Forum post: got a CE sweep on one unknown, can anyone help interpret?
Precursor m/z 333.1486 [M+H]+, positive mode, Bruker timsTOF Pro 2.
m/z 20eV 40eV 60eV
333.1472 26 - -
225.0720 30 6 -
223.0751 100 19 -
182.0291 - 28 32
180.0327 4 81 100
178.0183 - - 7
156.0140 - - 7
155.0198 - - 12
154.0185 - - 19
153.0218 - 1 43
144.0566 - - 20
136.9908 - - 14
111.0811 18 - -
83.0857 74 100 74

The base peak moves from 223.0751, C10H12ClN4+, at the lowest energy to 180.0327, C8H7ClN3+, at the highest.
Q: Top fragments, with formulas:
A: 223.0751 C10H12ClN4+; 180.0327 C8H7ClN3+; 154.0185 C6H5ClN3+; 153.0218 C7H6ClN2+; 136.9908 C6H2ClN2+; 111.0811 C7H11O+; 83.0857 C6H11+
Q: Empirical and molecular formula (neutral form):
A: C17H21ClN4O
Q: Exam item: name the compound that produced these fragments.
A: 5-chloro-6-(4-cyclohexanecarbonylpiperazin-1-yl)pyridine-3-carbonitrile
Q: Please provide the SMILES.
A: N#Cc1cnc(N2CCN(C(=O)C3CCCCC3)CC2)c(Cl)c1
